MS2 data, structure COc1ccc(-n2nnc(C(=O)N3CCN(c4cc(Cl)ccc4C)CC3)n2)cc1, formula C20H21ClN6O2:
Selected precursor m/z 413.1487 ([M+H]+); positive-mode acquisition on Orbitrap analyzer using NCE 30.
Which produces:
# Tall
122.0596 123.0674 207.0682 234.0791 237.0787 262.0739
# Medium
83.0600 250.0865
